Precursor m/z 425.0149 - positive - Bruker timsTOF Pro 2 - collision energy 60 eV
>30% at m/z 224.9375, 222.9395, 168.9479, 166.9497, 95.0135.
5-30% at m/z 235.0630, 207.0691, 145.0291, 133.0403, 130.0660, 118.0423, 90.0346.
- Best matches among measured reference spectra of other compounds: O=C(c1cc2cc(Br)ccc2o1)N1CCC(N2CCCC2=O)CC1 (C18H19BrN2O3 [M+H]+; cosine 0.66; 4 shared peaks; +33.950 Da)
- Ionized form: [M+H]+
- Molecular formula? C20H13BrN2O4
- List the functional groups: amide, benzene ring, furan, aryl bromide
- Structure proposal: O=C(Nc1cccc(NC(=O)c2cc3cccc(Br)c3o2)c1)c1ccco1
